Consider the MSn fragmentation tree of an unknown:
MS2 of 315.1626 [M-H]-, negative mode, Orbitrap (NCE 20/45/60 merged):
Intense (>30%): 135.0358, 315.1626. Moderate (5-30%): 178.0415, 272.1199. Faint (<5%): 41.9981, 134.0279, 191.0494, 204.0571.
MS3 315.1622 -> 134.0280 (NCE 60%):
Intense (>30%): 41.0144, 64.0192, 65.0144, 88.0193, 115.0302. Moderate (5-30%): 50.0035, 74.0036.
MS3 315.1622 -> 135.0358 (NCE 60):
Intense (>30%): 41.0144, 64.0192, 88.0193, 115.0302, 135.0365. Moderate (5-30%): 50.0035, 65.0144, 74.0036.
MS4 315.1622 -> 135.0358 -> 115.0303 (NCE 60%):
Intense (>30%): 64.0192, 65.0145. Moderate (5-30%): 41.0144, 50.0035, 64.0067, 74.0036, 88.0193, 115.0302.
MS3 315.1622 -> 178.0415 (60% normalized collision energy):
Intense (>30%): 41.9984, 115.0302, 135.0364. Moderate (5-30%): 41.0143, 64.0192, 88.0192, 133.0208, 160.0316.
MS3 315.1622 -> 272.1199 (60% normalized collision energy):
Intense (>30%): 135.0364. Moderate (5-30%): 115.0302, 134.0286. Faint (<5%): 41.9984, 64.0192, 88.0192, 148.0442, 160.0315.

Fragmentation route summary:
C17H20FN4O- -(C10H17N2O)-> C7H3FN2-
C17H20FN4O- -(C10H16N2O)-> C7H4FN2- -(FH)-> C7H3N2-
C17H20FN4O- -(C2H5N)-> C15H15FN3O-
- Give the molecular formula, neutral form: C17H21FN4O
- Top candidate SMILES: CN1CCC2(CCCN2C(=O)c2cc(F)cc3[nH]cnc23)CC1
